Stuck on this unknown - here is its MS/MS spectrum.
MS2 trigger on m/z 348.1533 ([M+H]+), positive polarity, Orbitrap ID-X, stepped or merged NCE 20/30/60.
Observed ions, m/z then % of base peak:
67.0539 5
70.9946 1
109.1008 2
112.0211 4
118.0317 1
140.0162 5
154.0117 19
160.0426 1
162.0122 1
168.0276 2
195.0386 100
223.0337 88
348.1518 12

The [M+H]+ assignment implies a neutral mass of 348.1533 - 1.0073 = 347.1460 Da.
With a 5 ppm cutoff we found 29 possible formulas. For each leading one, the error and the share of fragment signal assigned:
C10H18FN9O4 -1.6 ppm, 95%
C18H22FN3OS -2.1 ppm, 100%
C11H22N7O4P -3.1 ppm, 95%
Formula C18H22FN3OS matches the most product ion signal (-2.1 ppm, 9 rings plus double bonds).
Explaining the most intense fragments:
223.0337 C10H8FN2OS+, loss of C8H15N
195.0386 C9H8FN2S+, loss of C9H15NO
154.0117 C7H5FNS+, loss of C11H18N2O
67.0539 C5H7+, loss of C13H16FN3OS
These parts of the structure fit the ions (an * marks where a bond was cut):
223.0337 *C(=O)CN(C)c1nc2c(F)cccc2s1
195.0386 *CN(C)c1nc2c(F)cccc2s1
154.0117 *c1nc2c(F)cccc2s1
ID: CN(CC(=O)NCCC1=CCCCC1)c1nc2c(F)cccc2s1  FORMULA: C18H22FN3OS
